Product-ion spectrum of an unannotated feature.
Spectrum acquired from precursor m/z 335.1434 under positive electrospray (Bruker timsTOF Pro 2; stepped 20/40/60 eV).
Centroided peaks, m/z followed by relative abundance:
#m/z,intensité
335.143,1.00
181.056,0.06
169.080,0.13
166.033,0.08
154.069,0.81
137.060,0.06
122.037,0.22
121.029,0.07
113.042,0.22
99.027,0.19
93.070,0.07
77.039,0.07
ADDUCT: [M+H]+
FORMULA: C17H22N2O3S
SMILES: COc1ccccc1OCC(=O)NCc1nc(C(C)(C)C)cs1
